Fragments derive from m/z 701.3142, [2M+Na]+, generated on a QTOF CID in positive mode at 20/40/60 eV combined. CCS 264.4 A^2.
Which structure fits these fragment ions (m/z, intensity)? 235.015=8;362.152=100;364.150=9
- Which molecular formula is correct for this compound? C16H25N3O3S
- functional_groups: amide; sulfone; imidazole; long alkyl chain
- Annotation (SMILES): N(C(=O)CS(=O)(=O)c1nccn1C1CC1)C1CCCCCCC1
- Which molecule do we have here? N-cyclooctyl-2-[(1-cyclopropyl-1H-imidazol-2-yl)sulfonyl]acetamide
